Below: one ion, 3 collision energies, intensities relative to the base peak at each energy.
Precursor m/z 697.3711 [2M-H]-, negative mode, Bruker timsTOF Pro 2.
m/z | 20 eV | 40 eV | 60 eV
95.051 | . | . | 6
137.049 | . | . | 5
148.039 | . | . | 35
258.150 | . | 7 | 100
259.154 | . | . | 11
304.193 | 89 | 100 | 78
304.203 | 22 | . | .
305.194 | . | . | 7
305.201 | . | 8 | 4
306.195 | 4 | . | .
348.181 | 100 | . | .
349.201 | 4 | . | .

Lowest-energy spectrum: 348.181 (C19H26NO5-) on top. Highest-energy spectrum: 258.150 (C16H20NO2-) on top.
Q: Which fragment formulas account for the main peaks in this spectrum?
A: 348.181 C19H26NO5-; 304.193 C18H26NO3-; 258.150 C16H20NO2-; 148.039 C8H6NO2-
Q: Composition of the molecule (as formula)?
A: C19H27NO5
Q: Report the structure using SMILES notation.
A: CCOC1CC(NC(=O)c2c(C)coc2CC(=O)O)C12CCCCC2
